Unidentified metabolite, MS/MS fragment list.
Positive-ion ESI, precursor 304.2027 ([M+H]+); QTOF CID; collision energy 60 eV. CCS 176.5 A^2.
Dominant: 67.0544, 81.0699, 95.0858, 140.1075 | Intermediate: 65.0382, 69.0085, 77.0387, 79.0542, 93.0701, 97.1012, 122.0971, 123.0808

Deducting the [M+H]+ adduct from the precursor gives 304.2027 - 1.0073 = 303.1954 Da.
Only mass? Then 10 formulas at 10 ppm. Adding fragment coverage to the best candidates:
C14H26FN3O3 -1.3 ppm, 97%
C17H25N3O2 +2.5 ppm, 100%
C10H22FN9O +7.5 ppm, 100%
Coverage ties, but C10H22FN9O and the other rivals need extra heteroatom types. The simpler C17H25N3O2 is right (+2.5 ppm; RDBE 7).
Fragment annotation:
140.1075 C8H14NO+, loss of C9H12N2O
95.0858 C7H11+, loss of C10H15N3O2
81.0699 C6H9+, loss of C11H17N3O2
79.0542 C6H7+, loss of C11H19N3O2
67.0544 C5H7+, loss of C12H19N3O2
Formula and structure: C17H25N3O2; CCc1noc(C2CCC(NC(=O)C3C4CCC3CC4)C2)n1
